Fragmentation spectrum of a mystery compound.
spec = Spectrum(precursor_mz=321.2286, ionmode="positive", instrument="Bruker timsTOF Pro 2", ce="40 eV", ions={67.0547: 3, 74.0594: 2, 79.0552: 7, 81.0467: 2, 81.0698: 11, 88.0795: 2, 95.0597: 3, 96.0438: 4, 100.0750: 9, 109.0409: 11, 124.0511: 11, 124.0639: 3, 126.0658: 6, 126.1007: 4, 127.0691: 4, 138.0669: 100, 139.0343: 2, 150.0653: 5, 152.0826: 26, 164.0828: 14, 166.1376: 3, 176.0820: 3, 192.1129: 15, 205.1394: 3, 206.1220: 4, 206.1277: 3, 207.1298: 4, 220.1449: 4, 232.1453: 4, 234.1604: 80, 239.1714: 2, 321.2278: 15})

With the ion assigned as [M+H]+, the free molecule has mass 321.2286 - 1.0073 = 320.2213.
Filtering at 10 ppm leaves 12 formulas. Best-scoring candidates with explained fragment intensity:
C17H28N4O2 +0.3 ppm, 91%
C15H27F3N4 +7.9 ppm, 87%
C13H24N10 +8.7 ppm, 89%
C13H24N10 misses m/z 109.0409; C17H28N4O2 gets it as C5H5N2O+.
Formula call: C17H28N4O2 | +0.3 ppm | RDBE 6
Can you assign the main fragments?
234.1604 C13H20N3O+, loss of morpholine (C4H9NO)
192.1129 C10H14N3O+, loss of C7H15NO
164.0828 C8H10N3O+, loss of C9H19NO
152.0826 C7H10N3O+, loss of C10H19NO
138.0669 C6H8N3O+, loss of C11H21NO
Proposed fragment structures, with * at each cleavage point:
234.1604 *CCCC1CCN(c2nccc(OC)n2)CC1
192.1129 *C1CCN(c2nccc(OC)n2)CC1
The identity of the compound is COc1ccnc(N2CCC(CCCN3CCOCC3)CC2)n1, formula C17H28N4O2.
